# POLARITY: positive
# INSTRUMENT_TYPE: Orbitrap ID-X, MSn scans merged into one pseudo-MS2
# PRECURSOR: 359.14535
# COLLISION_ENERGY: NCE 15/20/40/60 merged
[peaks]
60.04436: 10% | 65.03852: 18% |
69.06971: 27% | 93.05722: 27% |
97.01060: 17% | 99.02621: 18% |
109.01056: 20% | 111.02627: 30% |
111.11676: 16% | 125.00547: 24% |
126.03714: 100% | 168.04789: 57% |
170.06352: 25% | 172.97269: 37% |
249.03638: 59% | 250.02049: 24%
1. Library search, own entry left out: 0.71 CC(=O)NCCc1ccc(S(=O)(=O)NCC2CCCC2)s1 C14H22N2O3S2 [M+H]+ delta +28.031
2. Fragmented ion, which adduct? [M+H]+
3. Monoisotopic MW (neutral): 358.1385
4. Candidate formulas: C16H26N2O3S2 (-1.1 ppm), C17H19FN6S (+1.3 ppm), C14H26ClF2N2O2P (-2.2 ppm), C16H21ClF2N4O (+2.5 ppm), C17H27O4PS (+3.6 ppm); 41 CHNOPSFCl formulas within 5 ppm
5. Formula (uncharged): C16H26N2O3S2
6. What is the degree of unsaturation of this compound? 5
7. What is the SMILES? CC(=O)NCCc1ccc(S(=O)(=O)NC2CCCCCCC2)s1
